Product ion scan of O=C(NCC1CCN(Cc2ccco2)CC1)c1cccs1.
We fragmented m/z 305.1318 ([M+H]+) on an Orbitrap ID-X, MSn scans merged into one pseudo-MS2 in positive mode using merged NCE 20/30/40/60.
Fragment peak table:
mz 81.0331 intens 100,
mz 305.1321 intens 54,
mz 223.0899 intens 14,
mz 53.0383 intens 13,
mz 96.0805 intens 4,
mz 110.9897 intens 4,
mz 178.1225 intens 2,
mz 160.1118 intens 2
